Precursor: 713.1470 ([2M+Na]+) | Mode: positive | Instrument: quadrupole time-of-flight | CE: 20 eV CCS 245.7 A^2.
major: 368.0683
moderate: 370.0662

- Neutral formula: C16H15N3O4S
